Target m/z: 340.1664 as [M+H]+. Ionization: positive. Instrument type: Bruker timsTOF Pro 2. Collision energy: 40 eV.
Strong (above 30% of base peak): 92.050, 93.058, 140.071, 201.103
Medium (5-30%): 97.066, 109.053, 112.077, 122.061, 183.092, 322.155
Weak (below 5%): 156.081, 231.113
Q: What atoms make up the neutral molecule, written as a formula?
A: C19H21N3O3
Q: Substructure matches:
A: amide, lactam, benzene ring, pyridine
Q: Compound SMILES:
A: O=C(CCC1CCC(=O)N1)Nc1cccc(OCc2ccccn2)c1
